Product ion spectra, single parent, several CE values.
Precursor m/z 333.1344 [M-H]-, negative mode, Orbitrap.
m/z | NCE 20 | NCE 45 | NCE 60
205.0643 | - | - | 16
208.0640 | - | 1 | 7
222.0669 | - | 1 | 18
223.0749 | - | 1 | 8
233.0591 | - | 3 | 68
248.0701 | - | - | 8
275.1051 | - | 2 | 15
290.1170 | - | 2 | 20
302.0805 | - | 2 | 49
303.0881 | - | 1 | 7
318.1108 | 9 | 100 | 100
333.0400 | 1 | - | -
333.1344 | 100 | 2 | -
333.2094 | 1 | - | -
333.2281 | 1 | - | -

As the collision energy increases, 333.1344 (C19H17N4O2-) gives way to 318.1108 (C18H14N4O2-) as the dominant ion.
fragments: 318.1108 C18H14N4O2-; 302.0805 C17H10N4O2-; 205.0643 C13H7N3-
formula: C19H18N4O2
class: Benzimidazoles / Phenylbenzimidazoles
smiles: COc1ccc(-c2nc3ccc(C4=NNC(=O)CC4C)cc3[nH]2)cc1
name: pimobendan
